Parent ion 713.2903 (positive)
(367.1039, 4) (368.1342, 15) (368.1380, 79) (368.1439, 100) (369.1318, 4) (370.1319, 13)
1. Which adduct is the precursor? [2M+Na]+
2. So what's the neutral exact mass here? 345.1511
3. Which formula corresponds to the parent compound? C18H23N3O2S
4. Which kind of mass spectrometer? Bruker timsTOF Pro 2
5. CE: 20 eV
6. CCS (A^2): 259.1
